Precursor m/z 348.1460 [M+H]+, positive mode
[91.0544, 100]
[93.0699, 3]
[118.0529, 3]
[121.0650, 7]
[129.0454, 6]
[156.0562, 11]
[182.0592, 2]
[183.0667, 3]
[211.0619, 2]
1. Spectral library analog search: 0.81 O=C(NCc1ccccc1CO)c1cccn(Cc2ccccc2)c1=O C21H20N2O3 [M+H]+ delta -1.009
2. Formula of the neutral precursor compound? C19H17N5O2
3. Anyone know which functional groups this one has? amide; methoxy; nitrile; benzene ring; pyrazole
4. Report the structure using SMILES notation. COc1ccccc1CNC(=O)c1ccc(-n2ncc(C#N)c2N)cc1
5. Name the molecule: 4-(5-amino-4-cyano-1H-pyrazol-1-yl)-N-[(2-methoxyphenyl)methyl]benzamide
6. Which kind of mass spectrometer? Bruker timsTOF Pro 2
7. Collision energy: 60 eV
8. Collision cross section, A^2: 192.7
